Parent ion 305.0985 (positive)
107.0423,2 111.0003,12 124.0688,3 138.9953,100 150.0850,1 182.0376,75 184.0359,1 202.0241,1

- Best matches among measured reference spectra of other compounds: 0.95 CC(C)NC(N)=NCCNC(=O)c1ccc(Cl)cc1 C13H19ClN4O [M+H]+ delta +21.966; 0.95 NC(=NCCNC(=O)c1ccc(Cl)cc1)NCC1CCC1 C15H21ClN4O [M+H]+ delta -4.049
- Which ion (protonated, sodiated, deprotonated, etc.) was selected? [M+H]+
- Formulas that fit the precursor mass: C12H15ClF2N4O (+3.2 ppm), C13H8N10 (-7.0 ppm), C10H19F3N2OS2 (+7.0 ppm), C13H10F2N6O (+9.2 ppm); 59 CHNOPSFCl formulas within 10 ppm
- Composition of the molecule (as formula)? C12H15ClF2N4O
- Calculated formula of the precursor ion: C12H16ClF2N4O+
- Peak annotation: 182.0376 C9H9ClNO+, 138.9953 C7H4ClO+, 124.0688 C3H8F2N3+
- Note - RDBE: 6
- Functional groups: amide, guanidine, benzene ring, aryl chloride
- Tentative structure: NC(=NCCNC(=O)c1ccc(Cl)cc1)NCC(F)F
- What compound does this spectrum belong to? N-[2-({amino[(2,2-difluoroethyl)amino]methylidene}amino)ethyl]-4-chlorobenzamide
- Instrument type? Bruker timsTOF Pro 2
- CE: 40 eV
- Collision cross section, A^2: 171.6
